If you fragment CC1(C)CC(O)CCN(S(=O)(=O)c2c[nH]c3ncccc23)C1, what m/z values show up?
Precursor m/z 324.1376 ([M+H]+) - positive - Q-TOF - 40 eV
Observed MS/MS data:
113.0965=15 (C7H13O+);117.0450=19 (C7H5N2+);118.0530=79 (C7H6N2+);119.0608=100 (C7H7N2+);124.1123=26 (C8H14N+);126.1281=30 (C8H16N+);133.0399=62;135.0556=71;142.1231=62 (C8H16NO+);181.0074=65 (C7H5N2O2S+);183.0228=20;324.1385=19 (C15H22N3O3S+)
Ion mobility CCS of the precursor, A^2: 180.2
